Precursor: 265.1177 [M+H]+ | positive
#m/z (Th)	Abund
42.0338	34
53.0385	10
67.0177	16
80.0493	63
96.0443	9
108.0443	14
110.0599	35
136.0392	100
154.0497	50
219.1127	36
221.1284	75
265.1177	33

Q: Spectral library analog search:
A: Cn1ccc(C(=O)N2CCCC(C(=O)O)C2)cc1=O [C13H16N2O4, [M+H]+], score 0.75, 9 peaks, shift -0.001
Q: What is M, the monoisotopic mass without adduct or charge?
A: 264.1110
Q: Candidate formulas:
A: C8H17ClN6O2 (+1.0 ppm), C13H16N2O4 (-2.2 ppm), C13H19ClF2O (+4.4 ppm); 8 CHNOPSFCl formulas within 5 ppm
Q: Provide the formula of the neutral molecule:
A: C13H16N2O4
Q: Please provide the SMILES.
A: Cn1ccc(C(=O)N2CCCCC2C(=O)O)cc1=O
Q: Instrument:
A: Orbitrap ID-X, MSn scans merged into one pseudo-MS2
Q: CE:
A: merged NCE 20/30/40/60
